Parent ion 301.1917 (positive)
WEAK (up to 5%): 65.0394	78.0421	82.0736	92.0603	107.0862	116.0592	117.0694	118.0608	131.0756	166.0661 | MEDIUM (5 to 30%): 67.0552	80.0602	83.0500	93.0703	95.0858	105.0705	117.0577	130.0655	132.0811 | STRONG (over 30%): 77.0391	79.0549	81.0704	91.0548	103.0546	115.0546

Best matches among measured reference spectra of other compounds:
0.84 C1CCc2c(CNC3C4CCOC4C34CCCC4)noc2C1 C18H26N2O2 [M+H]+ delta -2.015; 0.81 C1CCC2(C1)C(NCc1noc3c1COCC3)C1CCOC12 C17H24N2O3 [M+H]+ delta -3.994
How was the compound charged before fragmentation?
[M+H]+
Formula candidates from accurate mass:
C11H24N8S (-0.1 ppm), C18H24N2O2 (+2.2 ppm), C16H29O3P (-3.4 ppm), C13H24F4N2O (+6.5 ppm); 17 CHNOPSFCl formulas within 10 ppm
MolecularFormula:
C18H24N2O2
Which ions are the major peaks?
91.0548 C7H7+; 81.0704 C6H9+; 79.0549 C6H7+
Substructure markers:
91.0548 = benzyl/tropylium; 77.0391 = phenyl
Identify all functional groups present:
amide, primary amine, benzene ring
Propose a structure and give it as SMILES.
NC1c2ccccc2CC1NC(=O)C1(C2CC2)CCOCC1
Instrument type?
Bruker timsTOF Pro 2
Which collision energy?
60 eV
Collision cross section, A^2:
176.9
